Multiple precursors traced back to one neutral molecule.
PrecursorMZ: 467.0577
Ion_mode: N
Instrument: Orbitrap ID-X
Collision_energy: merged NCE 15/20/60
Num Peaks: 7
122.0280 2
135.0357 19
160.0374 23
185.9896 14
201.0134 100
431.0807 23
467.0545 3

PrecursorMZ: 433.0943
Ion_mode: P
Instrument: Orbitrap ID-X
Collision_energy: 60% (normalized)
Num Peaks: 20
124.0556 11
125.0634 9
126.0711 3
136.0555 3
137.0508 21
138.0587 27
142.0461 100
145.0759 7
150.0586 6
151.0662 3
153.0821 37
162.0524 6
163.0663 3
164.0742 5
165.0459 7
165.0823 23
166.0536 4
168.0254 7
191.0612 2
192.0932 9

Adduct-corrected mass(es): 432.0883 from 467.0577 as [M+Cl]-, 432.0870 from 433.0943 as [M+H]+.
Formula	C17H16F4N4O3S
Fragments	from the [M+H]+ precursor, 165.0823 C9H10FN2+; 153.0821 C8H10FN2+; 142.0461 C7H6F2N+; 137.0508 C7H6FN2+; 124.0556 C7H7FN+
Smiles	CN1c2ccc(F)cc2N(CCNC(=O)Nc2ccccc2C(F)(F)F)S1(=O)=O
